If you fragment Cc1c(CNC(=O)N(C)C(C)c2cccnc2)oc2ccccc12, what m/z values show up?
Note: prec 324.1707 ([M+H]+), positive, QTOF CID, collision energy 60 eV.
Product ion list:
* 145.065 | 100% = C10H9O+
* 127.055 | 13% = C10H7+
* 117.071 | 11% = C9H9+
* 115.055 | 38% = C9H7+
* 108.081 | 23% = C7H10N+
* 106.066 | 59% = C7H8N+
* 91.055 | 16% = C7H7+
* 80.050 | 43% = C5H6N+
Collision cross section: 167.0
